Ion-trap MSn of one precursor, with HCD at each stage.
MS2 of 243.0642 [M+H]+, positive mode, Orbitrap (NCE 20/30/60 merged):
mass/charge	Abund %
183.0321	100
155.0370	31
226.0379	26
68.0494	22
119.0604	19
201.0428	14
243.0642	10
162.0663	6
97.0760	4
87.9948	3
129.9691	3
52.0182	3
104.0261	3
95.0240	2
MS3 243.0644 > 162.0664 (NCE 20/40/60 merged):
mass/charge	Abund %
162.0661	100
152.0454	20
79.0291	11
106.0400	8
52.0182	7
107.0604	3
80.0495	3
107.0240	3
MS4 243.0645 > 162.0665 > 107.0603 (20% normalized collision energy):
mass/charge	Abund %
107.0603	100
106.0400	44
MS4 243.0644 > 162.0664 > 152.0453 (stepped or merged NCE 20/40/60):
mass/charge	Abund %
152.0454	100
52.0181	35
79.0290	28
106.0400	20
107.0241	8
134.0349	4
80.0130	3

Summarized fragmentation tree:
C9H12ClN4O2+ -(CH4ClNO)-> C8H8N3O+ -(C2HNO)-> C6H7N2+
Question: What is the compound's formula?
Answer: C9H11ClN4O2
Question: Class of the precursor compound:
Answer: Diazines / Pyrimidines and pyrimidine derivatives
Question: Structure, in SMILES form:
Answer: N=C1CCCN1Cc1nc(O)nc(O)c1Cl
Question: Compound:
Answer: Tipiracil
